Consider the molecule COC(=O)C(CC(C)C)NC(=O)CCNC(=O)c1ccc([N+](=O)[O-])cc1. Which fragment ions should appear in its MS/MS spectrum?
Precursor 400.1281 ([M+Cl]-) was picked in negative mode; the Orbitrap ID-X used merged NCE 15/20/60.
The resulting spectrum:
	332.123: 100.0% <C16H18N3O5->
	364.149: 72.9% <C17H22N3O6->
	41.998: 26.2% <CNO->
	400.126: 22.7%
	165.029: 22.3% <C7H5N2O3->
	122.024: 17.3% <C6H4NO2->
	166.086: 13.6% <C9H12NO2->
